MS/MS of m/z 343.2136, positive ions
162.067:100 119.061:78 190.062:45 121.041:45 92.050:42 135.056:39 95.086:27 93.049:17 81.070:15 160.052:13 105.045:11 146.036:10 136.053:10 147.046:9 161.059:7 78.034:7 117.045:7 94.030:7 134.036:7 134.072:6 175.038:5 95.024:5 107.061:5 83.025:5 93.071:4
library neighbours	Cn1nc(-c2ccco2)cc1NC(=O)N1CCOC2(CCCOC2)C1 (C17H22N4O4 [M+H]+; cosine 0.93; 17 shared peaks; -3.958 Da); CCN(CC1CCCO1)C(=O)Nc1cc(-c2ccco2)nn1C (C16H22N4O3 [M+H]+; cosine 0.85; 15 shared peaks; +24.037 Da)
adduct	[M+H]+
candidate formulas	C19H26N4O2 (+2.2 ppm), C14H32FN2O4P (-6.0 ppm), C14H24F2N8 (-8.4 ppm); 33 CHNOPSFCl formulas within 10 ppm
formula	C19H26N4O2
fragments	190.062 C9H8N3O2+; 162.067 C8H8N3O+; 119.061 C7H7N2+
rdbe	9
smiles	Cn1nc(-c2ccco2)cc1NC(=O)N1CCCC2(CCCCC2)C1
name	N-[3-(furan-2-yl)-1-methyl-1H-pyrazol-5-yl]-2-azaspiro[5.5]undecane-2-carboxamide
instrument	Bruker timsTOF Pro 2
collision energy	60 eV
ccs	189.2
